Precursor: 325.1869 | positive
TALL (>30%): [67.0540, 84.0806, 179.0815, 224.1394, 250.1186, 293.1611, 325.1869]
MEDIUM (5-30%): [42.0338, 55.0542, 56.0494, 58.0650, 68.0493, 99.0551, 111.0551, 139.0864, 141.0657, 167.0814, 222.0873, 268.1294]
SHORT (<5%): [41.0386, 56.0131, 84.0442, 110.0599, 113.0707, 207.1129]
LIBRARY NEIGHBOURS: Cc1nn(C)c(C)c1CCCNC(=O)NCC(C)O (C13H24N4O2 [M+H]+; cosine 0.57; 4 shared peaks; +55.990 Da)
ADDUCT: [M+H]+
NEUTRAL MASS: 324.1798
FORMULA: C15H24N4O4
SMILES: COCCNC(=O)N1CCC(N2CC(=O)N(C3CC3)C2=O)CC1
INSTRUMENT: Orbitrap ID-X, MSn scans merged into one pseudo-MS2
COLLISION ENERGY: merged NCE 20/30/40/60
